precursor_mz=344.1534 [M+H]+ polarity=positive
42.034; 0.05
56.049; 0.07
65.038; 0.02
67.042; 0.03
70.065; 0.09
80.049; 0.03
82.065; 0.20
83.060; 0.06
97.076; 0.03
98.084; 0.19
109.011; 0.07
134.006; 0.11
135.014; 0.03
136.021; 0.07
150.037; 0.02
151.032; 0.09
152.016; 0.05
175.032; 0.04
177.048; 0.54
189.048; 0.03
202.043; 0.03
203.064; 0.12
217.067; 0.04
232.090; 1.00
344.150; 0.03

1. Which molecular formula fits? C17H21N5OS
2. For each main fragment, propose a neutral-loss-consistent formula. 232.090 C12H14N3S+, 203.064 C11H11N2S+, 177.048 C9H9N2S+, 151.032 C7H7N2S+, 134.006 C7H4NS+, 98.084 C5H10N2+, 82.065 C5H8N+, 70.065 C4H8N+
3. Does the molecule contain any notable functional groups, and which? tertiary amine, benzene ring, piperazine
4. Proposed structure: CC(C)c1noc(CN2CCN(c3nsc4ccccc34)CC2)n1
5. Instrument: Orbitrap ID-X, MSn scans merged into one pseudo-MS2
6. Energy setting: stepped or merged NCE 15/20/30/40/60
